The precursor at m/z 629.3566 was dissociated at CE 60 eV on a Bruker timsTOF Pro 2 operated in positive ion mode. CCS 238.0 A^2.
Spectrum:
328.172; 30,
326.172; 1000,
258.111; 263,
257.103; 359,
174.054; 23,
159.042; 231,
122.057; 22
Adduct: [2M+Na]+
Formula: C18H25NO3
Smiles: COc1cccc(CNC(=O)C2CCC2)c1OC1CCCC1
